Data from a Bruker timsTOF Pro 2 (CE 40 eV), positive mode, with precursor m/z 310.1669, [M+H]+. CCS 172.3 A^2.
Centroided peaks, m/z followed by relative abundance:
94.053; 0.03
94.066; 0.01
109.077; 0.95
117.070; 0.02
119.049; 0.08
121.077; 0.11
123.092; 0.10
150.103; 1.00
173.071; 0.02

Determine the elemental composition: C17H19N5O
Molecular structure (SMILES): Cc1ccc(-c2nnc(CN3CCc4c(ncn4C)C3)o2)cc1
